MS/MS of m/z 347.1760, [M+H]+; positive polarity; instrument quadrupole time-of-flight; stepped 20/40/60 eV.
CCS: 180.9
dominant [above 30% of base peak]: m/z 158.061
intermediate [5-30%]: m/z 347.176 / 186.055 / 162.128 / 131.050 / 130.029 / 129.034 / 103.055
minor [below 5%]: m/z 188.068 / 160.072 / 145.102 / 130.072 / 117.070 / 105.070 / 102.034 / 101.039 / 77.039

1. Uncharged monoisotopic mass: 346.1681
2. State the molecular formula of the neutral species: C22H22N2O2
3. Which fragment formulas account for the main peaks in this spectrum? 186.055 C11H8NO2+; 162.128 C11H16N+; 158.061 C10H8NO+; 145.102 C11H13+; 131.050 C9H7O+; 130.029 C8H4NO+; 129.034 C9H5O+; 103.055 C8H7+
4. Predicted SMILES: C=C1c2ccccc2C(=O)N1CC(=O)N1CCCC1c1cccc(C)c1
